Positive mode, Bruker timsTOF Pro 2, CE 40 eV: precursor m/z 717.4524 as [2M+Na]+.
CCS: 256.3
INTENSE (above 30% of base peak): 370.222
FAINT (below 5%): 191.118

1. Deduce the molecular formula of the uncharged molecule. C18H29N5O2
2. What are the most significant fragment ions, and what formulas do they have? 370.222 C18H29N5NaO2+
3. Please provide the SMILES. CC(C)CCn1ccc(NC(=O)N2CCCN(C(=O)C3CC3)CC2)n1
